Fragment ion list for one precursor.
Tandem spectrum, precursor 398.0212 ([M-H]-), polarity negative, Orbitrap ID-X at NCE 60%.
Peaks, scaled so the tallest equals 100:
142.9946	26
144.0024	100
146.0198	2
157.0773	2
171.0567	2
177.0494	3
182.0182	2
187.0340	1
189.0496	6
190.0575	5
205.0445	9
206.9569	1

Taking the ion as [M-H]-, the neutral mass is 398.0212 + 1.0073 = 399.0285 Da.
Elemental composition C16H15ClFN3O2S2 (+1.6 ppm, RDBE 10), picked from 108 formulas within 5 ppm.
Reading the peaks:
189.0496 C10H9N2S-, loss of C6H5ClFNO2S
144.0024 C6H4ClFN-, loss of C10H10N2O2S2
Substructures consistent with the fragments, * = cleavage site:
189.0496 *c1c(C)sc(C)c1-c1cc(C)[nH]n1
144.0024 *Nc1ccc(F)c(Cl)c1
Solution: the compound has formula C16H15ClFN3O2S2 and SMILES Cc1cc(-c2c(C)sc(C)c2S(=O)(=O)Nc2ccc(F)c(Cl)c2)n[nH]1.
